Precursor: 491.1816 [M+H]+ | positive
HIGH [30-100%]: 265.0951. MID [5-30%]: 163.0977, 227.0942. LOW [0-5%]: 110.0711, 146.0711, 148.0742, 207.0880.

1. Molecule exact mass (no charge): 490.1740
2. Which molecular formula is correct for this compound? C23H22F4N6O2
3. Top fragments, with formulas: 265.0951 C14H12F3N2+, 227.0942 C9H12FN4O2+, 163.0977 C8H11N4+
4. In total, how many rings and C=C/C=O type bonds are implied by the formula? 14
5. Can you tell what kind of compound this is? Organoheterocyclic compounds > Pyridines and derivatives > Bipyridines and oligopyridines
6. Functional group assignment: carbamate; pyridine; pyrimidine; trifluoromethyl
7. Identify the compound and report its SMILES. C1(=O)OCC(C(C)F)N1c1ccnc(NC(C)c2cc(C)c(-c3ccnc(C(F)(F)F)c3)cn2)n1
8. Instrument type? Orbitrap ID-X
9. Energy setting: NCE 45
